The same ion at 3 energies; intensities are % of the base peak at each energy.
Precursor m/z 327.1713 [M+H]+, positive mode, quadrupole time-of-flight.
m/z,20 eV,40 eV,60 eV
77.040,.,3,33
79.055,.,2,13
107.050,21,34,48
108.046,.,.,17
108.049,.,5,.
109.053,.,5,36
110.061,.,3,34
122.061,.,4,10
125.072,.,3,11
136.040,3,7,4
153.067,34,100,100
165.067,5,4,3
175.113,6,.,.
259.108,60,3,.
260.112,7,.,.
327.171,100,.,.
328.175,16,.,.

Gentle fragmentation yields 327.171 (C19H23N2O3+) as the main ion, while stronger fragmentation makes 153.067 (C7H9N2O2+) the main ion.
Molecular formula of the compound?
C19H22N2O3
Suggested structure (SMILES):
Cn1ccc(C(=O)NCc2ccccc2OC2CCCC2)cc1=O
